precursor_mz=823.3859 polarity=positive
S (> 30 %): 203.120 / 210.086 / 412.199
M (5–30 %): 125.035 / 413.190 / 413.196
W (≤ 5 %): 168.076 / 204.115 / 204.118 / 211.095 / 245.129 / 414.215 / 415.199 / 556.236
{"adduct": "[2M+H]+", "neutral_mass": "411.1907", "formula": "C21H25N5O4", "smiles": "Cc1nn(-c2cccc(OC)c2)c(C)c1C1COCCN1C(=O)c1cn(C)c(=O)[nH]1", "instrument": "Bruker timsTOF Pro 2", "collision_energy": "40 eV", "ccs": "271.6"}
